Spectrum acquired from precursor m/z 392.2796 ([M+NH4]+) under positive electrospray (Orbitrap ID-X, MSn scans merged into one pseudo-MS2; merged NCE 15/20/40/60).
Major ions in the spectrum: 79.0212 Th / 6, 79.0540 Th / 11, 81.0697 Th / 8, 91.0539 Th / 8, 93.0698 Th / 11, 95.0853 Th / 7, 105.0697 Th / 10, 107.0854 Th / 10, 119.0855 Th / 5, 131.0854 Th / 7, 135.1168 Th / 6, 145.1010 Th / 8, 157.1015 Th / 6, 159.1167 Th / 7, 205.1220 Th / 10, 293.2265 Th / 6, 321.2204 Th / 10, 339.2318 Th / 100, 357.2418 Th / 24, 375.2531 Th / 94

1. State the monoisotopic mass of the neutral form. 374.2457
2. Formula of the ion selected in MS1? C23H38NO4+
3. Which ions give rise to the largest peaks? 375.2531 C23H35O4+, 357.2418 C23H33O3+, 339.2318 C23H31O2+, 321.2204 C23H29O+, 205.1220 C13H17O2+, 105.0697 C8H9+, 93.0698 C7H9+, 79.0540 C6H7+
4. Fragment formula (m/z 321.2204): C23H29O+
5. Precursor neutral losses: H3N (ammonia from the adduct) to 375.2531
6. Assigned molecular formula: C23H34O4
7. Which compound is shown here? Uzarigenin
8. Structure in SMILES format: C12(C)CCC(O)CC1CCC1C2CCC2(C)C(C3=CC(=O)OC3)CCC12O
